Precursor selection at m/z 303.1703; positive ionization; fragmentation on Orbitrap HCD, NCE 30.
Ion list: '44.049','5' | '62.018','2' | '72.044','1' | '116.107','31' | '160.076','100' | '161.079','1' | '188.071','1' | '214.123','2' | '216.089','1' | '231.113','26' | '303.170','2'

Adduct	[M+H]+
Formula	C17H22N2O3
Smiles	COc1cccc2[nH]cc(CC(=O)N3CCOCC3(C)C)c12
